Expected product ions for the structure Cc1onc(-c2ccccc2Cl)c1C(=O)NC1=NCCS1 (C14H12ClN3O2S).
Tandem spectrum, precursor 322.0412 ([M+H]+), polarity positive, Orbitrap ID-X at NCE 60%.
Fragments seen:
s, 30-100%	150.0105 [C8H5ClN+], 178.0055 [C9H5ClNO+]
m, 5-30%	43.0179, 103.0324 [C3H7N2S+]
w, 0-5%	122.9996, 127.0324, 139.0058, 176.0264 [C10H7ClN+]
